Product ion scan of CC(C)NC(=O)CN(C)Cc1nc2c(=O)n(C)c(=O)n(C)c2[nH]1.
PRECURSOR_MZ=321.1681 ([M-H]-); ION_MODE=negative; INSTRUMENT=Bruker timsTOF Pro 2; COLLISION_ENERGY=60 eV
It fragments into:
strong (>30%): 177.0426 [C7H5N4O2-]
medium (5-30%): 204.0521 [C8H6N5O2-] 192.0657 120.0207
weak (<5%): 149.0467 [C6H5N4O-]
Ion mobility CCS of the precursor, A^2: 177.2
